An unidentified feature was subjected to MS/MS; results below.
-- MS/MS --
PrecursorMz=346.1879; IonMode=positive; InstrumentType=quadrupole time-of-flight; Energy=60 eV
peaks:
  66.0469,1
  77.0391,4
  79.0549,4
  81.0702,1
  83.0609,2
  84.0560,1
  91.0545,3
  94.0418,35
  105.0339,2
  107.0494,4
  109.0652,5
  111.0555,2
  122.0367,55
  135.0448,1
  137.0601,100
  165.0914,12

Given [M+H]+, one obtains M = 346.1879 - 1.0073 = 345.1806 Da.
10 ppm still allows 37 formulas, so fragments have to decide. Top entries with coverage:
C17H23N5O3 +1.5 ppm, 100%
C14H24FN5O4 -1.8 ppm, 100%
C15H28N3O4P -3.2 ppm, 100%
C12H24ClN9O +4.0 ppm, 100%
C11H24N9O2P +4.5 ppm, 100%
Tied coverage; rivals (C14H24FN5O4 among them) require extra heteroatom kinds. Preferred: C17H23N5O3, +1.5 ppm, RDBE 9.
So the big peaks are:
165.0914 C10H13O2+, loss of C7H11N5O
137.0601 C8H9O2+, loss of C9H15N5O
122.0367 C5H4N3O+, loss of C12H20N2O2
109.0652 C7H9O+, loss of C10H15N5O2
94.0418 C4H4N3+, loss of C13H20N2O3
Our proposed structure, CCOc1cc(CNC(=O)N2CCn3nc(C)nc3C2)ccc1OC, matches the formula C17H23N5O3.
